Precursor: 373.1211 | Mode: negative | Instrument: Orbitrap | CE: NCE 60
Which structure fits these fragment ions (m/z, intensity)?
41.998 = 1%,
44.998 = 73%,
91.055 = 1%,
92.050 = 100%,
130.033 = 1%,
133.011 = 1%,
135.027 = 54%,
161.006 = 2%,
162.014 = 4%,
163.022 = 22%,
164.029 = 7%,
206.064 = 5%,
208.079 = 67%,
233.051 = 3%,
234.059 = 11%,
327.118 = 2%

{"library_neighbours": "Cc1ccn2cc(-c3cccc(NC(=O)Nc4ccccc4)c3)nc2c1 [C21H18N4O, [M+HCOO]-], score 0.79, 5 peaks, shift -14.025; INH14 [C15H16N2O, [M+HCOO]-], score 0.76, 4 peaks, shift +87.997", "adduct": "[M+HCOO]-", "formula": "C18H20N2O2S", "precursor_ion": "C19H21N2O4S-", "fragments": "234.059 C12H12NO2S-; 208.079 C11H14NOS-; 206.064 C11H12NOS-; 164.029 C9H8OS-; 163.022 C9H7OS-; 162.014 C9H6OS-; 135.027 C8H7S-; 92.050 C6H6N-", "groups": "amide, benzene ring, thiophene", "smiles": "CN(C)C(=O)c1cc2c(s1)CCC(C(=O)Nc1ccccc1)C2", "name": "N2,N2-DIMETHYL-N5-PHENYL-4,5,6,7-TETRAHYDRO-1-BENZOTHIOPHENE-2,5-DICARBOXAMIDE"}
